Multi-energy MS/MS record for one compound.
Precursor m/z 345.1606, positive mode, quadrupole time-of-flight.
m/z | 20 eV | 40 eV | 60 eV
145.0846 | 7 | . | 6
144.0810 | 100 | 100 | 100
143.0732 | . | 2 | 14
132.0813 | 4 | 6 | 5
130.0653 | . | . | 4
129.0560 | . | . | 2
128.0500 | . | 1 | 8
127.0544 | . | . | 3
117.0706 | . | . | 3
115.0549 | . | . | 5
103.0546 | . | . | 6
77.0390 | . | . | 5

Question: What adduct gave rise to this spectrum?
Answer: [M+H-NH3]+
Question: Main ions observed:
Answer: 144.0810 C10H10N+; 143.0732 C10H9N+
Question: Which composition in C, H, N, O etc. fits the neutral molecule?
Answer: C22H23N3O2
Question: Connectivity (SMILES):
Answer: C(CC(=O)N1Cc2ccccc2CC1C(N)=O)c1cn(C)c2ccccc12
Question: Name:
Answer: (3S)-2-[3-(1-methyl-1H-indol-3-yl)propanoyl]-1,2,3,4-tetrahydroisoquinoline-3-carboxamide
